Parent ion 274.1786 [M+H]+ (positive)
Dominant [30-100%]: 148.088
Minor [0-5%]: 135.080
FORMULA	C13H19N7
PRECURSOR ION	C13H20N7+
FRAGMENTS	148.088 C8H10N3+; 135.080 C7H9N3+
NAME	1-butyl-5-({5H,6H,7H,8H-pyrido[3,4-d]pyrimidin-7-yl}methyl)-1H-1,2,3,4-tetrazole
SMILES	CCCCn1nnnc1CN1CCc2cncnc2C1
INSTRUMENT	Bruker timsTOF Pro 2
COLLISION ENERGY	20 eV
